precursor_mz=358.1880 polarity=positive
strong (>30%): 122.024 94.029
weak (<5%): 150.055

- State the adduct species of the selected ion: [M+H]+
- Neutral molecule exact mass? 357.1801
- Which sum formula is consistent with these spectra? C18H23N5O3
- Interpreted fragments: 150.055 C8H8NO2+; 122.024 C6H4NO2+; 94.029 C5H4NO+
- Can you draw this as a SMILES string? CCOc1ccc(C(=O)N2CCC(c3cc(O)nc(N(C)C)n3)C2)cn1
- Identified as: 2-(dimethylamino)-6-[1-(6-ethoxypyridine-3-carbonyl)pyrrolidin-3-yl]pyrimidin-4-ol
- Instrument: Bruker timsTOF Pro 2
- Which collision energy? 60 eV
- Collision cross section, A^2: 188.5
